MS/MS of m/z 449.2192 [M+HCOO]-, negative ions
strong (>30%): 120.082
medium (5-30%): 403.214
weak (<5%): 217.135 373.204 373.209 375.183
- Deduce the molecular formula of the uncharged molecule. C24H28N4O2
- Tentative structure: Cc1ccccc1-n1nccc1C1OCCC1C(=O)NCC(C)(C)c1ccncc1
- Instrument: Bruker timsTOF Pro 2
- Which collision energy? 40 eV
- Collision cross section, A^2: 208.3
